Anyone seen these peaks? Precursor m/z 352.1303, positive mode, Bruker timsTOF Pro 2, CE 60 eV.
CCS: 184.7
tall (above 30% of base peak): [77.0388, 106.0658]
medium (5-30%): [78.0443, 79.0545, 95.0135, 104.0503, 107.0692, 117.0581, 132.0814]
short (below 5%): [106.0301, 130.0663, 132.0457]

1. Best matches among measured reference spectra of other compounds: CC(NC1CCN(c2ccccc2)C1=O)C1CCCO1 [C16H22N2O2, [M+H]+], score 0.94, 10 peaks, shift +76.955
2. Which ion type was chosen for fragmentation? [M+H]+
3. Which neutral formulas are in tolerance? C19H17N3O4 (+3.2 ppm), C11H24F2NO7P (-8.0 ppm), C9H18ClF4N7O (+9.3 ppm), C9H18F5N7S (-9.8 ppm); 77 CHNOPSFCl formulas within 10 ppm
4. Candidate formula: C19H17N3O4
5. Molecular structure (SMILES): CN(C(=O)c1cc(-c2ccco2)on1)C1CCN(c2ccccc2)C1=O
